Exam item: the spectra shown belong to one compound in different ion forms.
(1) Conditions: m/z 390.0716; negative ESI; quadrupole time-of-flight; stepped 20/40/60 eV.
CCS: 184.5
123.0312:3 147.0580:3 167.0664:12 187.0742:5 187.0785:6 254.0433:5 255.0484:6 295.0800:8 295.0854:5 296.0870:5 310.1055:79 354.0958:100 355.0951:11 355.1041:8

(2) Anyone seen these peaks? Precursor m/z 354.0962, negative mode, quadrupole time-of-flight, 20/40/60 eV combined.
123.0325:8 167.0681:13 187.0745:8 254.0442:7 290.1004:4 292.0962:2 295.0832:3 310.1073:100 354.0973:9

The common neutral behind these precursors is 355.1022 from 390.0716 as [M+Cl]-; 355.1035 from 354.0962 as [M-H]-.
- Empirical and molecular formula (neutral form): C17H16F3NO4
- Exercise: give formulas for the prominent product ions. from the [M-H]- precursor, 310.1073 C16H15F3NO2-, 290.1004 C16H14F2NO2-, 187.0745 C10H10F3-, 167.0681 C10H9F2-, 123.0325 C6H5NO2-
- SMILES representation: CC(C)(CNC(=O)c1cc(C(=O)O)co1)c1ccc(C(F)(F)F)cc1
